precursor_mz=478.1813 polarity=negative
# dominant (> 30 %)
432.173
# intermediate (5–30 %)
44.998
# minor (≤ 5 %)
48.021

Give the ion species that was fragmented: [M+HCOO]-. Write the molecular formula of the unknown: C25H27N3O2S. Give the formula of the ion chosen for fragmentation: C26H28N3O4S-. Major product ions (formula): 432.173 C25H26N3O2S-. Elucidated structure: N1(CCCCOc2ccc3ccc(=O)[nH]c3c2)CCN(c2cccc3sccc23)CC1. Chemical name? Brexpiprazole. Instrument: Orbitrap ID-X. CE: NCE 15%.
